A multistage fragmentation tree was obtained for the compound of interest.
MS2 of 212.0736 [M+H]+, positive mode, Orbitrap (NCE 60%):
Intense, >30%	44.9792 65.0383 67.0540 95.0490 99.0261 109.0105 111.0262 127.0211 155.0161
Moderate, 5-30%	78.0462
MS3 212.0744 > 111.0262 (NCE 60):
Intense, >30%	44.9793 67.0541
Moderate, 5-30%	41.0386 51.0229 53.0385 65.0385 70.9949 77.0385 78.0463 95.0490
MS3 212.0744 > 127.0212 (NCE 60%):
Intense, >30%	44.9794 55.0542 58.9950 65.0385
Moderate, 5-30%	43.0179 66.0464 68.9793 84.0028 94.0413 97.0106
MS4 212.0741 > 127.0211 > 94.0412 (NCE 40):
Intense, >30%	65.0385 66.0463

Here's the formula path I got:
C10H14NO2S+ -(C4H7NO2)-> C6H7S+
C10H14NO2S+ -(C4H7NO)-> C6H7OS+ -(HS)-> C6H6O+
Assigned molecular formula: C10H13NO2S
Identify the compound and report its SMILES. CC(C)N1Cc2cc(C(=O)O)sc2C1
